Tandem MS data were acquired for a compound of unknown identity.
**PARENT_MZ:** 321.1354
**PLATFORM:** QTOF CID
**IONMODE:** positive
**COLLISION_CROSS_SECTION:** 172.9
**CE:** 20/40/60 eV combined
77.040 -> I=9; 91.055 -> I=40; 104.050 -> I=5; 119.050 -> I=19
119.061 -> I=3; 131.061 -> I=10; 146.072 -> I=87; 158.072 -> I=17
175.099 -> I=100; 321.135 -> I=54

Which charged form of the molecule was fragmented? [M+H]+
Formula: C18H16N4O2
Structure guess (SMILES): O=C(NCc1nncn1-c1ccccc1)C1COc2ccccc21
